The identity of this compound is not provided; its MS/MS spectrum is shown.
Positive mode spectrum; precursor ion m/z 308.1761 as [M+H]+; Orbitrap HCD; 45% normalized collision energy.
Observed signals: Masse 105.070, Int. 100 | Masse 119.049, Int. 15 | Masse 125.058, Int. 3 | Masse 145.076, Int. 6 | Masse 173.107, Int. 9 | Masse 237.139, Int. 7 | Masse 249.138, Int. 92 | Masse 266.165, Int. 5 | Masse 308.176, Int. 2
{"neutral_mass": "307.1685", "precursor_ion": "C19H22N3O+", "fragments": "266.165 C17H20N3+, 249.138 C17H17N2+, 237.139 C16H17N2+, 173.107 C11H13N2+, 145.076 C9H9N2+, 105.070 C8H9+", "neutral_losses": "C2H2O (ketene) to 266.165", "formula": "C19H21N3O", "rdbe": "11", "groups": "amide; benzene ring; imidazole", "smiles": "CC(=O)NCCc1nc2ccccc2n1CCc1ccccc1"}
